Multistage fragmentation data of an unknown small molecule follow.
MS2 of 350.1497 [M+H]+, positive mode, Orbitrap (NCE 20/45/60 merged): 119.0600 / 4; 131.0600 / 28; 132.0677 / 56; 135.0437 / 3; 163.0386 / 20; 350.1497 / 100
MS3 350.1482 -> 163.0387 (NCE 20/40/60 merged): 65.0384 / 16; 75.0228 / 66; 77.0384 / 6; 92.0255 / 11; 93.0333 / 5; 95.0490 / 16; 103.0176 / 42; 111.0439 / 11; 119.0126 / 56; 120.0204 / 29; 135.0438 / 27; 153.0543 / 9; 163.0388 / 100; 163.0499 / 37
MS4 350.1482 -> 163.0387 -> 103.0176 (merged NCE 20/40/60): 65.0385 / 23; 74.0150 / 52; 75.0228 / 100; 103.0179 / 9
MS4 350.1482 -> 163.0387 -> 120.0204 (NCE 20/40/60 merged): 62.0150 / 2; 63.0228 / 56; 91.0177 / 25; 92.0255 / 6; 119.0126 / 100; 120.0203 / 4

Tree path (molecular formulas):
C20H20N3O3+ -(C11H13N3)-> C9H7O3+ -(C2H4O2)-> C7H3O+
C20H20N3O3+ -(C11H13N3)-> C9H7O3+ -(C2H3O)-> C7H4O2+
FORMULA	C20H19N3O3
SMILES	COC(=O)c1ccc(C(=O)N(Cc2cnc3ccccn23)C2CC2)cc1
